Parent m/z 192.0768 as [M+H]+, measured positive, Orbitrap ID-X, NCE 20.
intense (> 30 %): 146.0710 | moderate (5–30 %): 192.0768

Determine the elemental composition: C9H9N3O2. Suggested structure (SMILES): Cc1nn(CC(=O)O)c2ncccc12.
